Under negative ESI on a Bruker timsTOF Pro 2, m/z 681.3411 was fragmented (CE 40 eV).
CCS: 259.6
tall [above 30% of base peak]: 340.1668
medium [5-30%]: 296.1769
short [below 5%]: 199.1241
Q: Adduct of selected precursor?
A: [2M-H]-
Q: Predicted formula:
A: C19H23N3O3
Q: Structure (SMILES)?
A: Cc1ccc(-n2ncc(C(=O)N3CCC(C(=O)O)C3)c2C(C)C)cc1
